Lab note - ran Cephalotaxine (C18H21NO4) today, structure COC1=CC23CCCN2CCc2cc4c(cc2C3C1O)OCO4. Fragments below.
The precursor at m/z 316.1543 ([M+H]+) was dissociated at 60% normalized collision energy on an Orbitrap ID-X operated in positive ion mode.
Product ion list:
mz,intensity,formula
284.130,11,C17H18NO3+
242.118,12,C15H16NO2+
229.110,100,C14H15NO2+
228.102,28,C14H14NO2+
226.123,9,C15H16NO+
214.087,37,C13H12NO2+
187.076,17,C12H11O2+
185.060,10,C12H9O2+
181.065,10,C13H9O+
150.091,10,C9H12NO+
149.060,25,C9H9O2+
91.054,10,C7H7+
